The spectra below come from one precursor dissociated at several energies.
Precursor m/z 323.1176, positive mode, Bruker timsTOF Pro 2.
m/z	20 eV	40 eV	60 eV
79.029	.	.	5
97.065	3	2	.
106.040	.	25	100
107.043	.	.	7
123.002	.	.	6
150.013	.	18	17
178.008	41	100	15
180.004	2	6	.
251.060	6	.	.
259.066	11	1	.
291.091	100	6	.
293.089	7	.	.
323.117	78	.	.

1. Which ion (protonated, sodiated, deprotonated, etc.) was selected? [M+H]+
2. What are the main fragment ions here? 291.091 C13H15N4O2S+; 259.066 C12H11N4OS+; 178.008 C7H4N3OS+; 150.013 C6H4N3S+
3. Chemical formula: C14H18N4O3S
4. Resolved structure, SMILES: COCC1CC(OC)CN1C(=O)c1csc(-c2ncc[nH]2)n1
